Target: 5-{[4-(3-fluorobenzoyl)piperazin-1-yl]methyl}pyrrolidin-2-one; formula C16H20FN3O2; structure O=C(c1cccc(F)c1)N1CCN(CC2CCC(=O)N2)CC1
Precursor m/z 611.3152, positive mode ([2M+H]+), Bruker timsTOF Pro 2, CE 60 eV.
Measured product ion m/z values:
98.061 6 "C5H8NO+" / 123.024 100 "C7H4FO+" / 135.094 7 / 166.066 13 "C9H9FNO+" / 184.134 5 / 220.077 22
